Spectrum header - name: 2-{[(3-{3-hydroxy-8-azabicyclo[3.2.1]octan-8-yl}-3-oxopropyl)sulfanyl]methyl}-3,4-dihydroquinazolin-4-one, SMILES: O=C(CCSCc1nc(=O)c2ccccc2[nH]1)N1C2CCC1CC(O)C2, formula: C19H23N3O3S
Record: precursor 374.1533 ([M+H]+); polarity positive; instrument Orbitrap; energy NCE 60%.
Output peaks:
	193.0429 [100] C9H9N2OS+
	182.1174 [96] C10H16NO2+
	68.0492 [74] C4H6N+
	93.0696 [49] C7H9+
	177.0657 [38]
	214.0896 [38] C10H16NO2S+
	160.0629 [21] C9H8N2O+
	55.0176 [21] C3H3O+
